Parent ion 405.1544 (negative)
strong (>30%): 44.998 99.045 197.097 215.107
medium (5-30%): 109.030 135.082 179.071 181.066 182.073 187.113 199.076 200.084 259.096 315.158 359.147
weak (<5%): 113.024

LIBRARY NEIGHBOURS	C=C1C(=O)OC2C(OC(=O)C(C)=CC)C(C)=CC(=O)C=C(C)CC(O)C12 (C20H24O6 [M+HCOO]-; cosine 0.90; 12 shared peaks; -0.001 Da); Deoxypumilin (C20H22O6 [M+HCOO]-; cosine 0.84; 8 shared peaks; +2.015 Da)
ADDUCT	[M+HCOO]-
FORMULA	C20H24O6
PRECURSOR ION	C21H25O8-
RDBE	9
INSTRUMENT	Orbitrap ID-X, MSn scans merged into one pseudo-MS2
COLLISION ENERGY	merged NCE 15/20/40/60
